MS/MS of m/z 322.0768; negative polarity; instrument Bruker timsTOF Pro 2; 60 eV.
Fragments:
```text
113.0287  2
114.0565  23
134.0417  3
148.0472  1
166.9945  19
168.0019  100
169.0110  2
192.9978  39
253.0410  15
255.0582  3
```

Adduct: [M-H]-
Precursor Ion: C15H14ClFN3O2-
Formula: C15H15ClFN3O2
Smiles: CNC(=O)C1CCCN1C(=O)c1[nH]c2ccc(F)cc2c1Cl
